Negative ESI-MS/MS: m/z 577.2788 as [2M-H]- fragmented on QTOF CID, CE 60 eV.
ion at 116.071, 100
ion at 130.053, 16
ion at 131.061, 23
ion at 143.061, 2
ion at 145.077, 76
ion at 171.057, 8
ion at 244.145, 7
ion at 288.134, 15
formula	C15H19N3O3
precursor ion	C30H37N6O6-
fragments	145.077 C9H9N2-, 131.061 C8H7N2-, 116.071 C5H10NO2-
smiles	N(C(=O)Cn1c(C)nc2ccccc21)C(C(=O)O)C(C)C
